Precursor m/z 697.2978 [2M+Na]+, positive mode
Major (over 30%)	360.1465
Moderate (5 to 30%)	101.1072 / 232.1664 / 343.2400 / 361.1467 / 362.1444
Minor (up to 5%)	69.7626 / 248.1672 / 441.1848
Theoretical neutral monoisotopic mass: 337.1557. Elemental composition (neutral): C17H24ClN3O2. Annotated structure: CCOC1(C(=O)N2CCN(c3ncccc3Cl)CC2)CCCC1. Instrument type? Bruker timsTOF Pro 2. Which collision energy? 60 eV. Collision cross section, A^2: 268.1.
